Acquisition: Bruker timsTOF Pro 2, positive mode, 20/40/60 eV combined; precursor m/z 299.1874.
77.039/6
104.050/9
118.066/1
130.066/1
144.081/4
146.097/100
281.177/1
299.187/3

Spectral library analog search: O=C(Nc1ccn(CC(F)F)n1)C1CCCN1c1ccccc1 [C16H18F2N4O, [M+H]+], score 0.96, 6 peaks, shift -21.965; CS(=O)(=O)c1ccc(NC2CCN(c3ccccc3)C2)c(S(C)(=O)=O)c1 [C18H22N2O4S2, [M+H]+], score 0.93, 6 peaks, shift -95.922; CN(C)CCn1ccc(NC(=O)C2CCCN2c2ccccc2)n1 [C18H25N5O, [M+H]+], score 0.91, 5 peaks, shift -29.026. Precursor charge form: [M+H]+. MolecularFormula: C17H22N4O. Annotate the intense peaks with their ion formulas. 146.097 C10H12N+, 144.081 C10H10N+, 104.050 C7H6N+, 77.039 C6H5+. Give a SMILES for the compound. CC(C)n1ccc(NC(=O)C2CCCN2c2ccccc2)n1.
